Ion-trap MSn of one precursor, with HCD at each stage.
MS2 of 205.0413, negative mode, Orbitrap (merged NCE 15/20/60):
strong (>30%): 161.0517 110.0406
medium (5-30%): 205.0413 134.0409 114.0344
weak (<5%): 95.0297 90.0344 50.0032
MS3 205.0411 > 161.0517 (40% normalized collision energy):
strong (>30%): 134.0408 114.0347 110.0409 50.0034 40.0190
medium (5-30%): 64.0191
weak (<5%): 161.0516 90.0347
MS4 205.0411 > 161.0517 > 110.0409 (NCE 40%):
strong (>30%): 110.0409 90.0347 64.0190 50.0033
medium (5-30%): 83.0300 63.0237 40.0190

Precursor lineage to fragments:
C10H6FN2O2- -(CO2)-> C9H6FN2- -(C3HN)-> C6H5FN-
{"adduct": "[M-H]-", "formula": "C10H7FN2O2", "smiles": "O=C(O)c1cnn(-c2ccc(F)cc2)c1"}
